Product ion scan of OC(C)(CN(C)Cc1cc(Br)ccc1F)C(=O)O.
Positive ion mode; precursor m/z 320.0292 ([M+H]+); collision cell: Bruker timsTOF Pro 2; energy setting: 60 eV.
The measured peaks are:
[89.0386,2.8] = C7H5+;[107.0298,48.6] = C7H4F+;[108.0376,100.0] = C7H5F+;[186.9557,73.9] = C7H5BrF+
Ion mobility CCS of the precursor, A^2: 159.7
